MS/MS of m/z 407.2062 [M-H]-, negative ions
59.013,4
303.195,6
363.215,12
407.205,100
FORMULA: C22H32O7
FRAGMENTS: 363.215 C21H31O5-, 303.195 C19H27O3-, 59.013 C2H3O2-
DIAGNOSTIC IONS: 59.013 = acetate or sugar cross-ring ion
RDBE: 7
CLASS: Naphthofurans
SMILES: CC(=O)OC1C(O)C2C(C)C3=CC(=O)OC3(O)CC2C2(C)CCCC(C)(CO)C12
INSTRUMENT: Orbitrap ID-X
COLLISION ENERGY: NCE 20
